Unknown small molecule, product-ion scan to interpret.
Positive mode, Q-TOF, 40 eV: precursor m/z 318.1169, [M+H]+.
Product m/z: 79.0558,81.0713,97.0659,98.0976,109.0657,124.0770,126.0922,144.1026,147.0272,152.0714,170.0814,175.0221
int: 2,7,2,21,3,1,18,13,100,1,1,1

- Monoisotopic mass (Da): 317.1086
- Assign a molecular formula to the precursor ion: C17H20NO3S+
- Assigned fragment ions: 147.0272 C9H7S+; 144.1026 C7H14NO2+; 126.0922 C7H12NO+; 109.0657 C7H9O+; 98.0976 C6H12N+; 81.0713 C6H9+
- Suggest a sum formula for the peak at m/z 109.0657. C7H9O+
- The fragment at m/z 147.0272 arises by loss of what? C8H13NO3
- From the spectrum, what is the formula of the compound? C17H19NO3S
- Degree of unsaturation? 9
- Which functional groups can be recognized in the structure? carboxylic acid, amide, benzene ring, piperidine, thiophene
- Inferred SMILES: CC1CCC(C(=O)O)CN1C(=O)Cc1csc2ccccc12
- Which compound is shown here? 1-[2-(1-benzothiophen-3-yl)acetyl]-6-methylpiperidine-3-carboxylic acid
